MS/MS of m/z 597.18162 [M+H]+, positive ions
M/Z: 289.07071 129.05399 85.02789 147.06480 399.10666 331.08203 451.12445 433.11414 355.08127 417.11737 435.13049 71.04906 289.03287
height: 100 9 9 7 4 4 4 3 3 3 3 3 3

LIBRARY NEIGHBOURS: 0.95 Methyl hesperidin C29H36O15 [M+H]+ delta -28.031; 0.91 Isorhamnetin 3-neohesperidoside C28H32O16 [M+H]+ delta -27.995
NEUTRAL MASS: 596.1741
FORMULA: C27H32O15
FRAGMENTS: 451.12445 C21H23O11+, 433.11414 C21H21O10+, 399.10666 C21H19O8+, 331.08203 C17H15O7+, 289.07071 C15H13O6+, 147.06480 C6H11O4+, 129.05399 C6H9O3+, 85.02789 C4H5O2+
SMILES: CC1OC(OC2C(Oc3cc(O)c4c(c3)OC(c3ccc(O)c(O)c3)CC4=O)OC(CO)C(O)C2O)C(O)C(O)C1O
NAME: Neoeriocitrin
REPORTED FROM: Citrus maxima, Citrus trifoliata, among others
INSTRUMENT: Orbitrap ID-X
COLLISION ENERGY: NCE 15
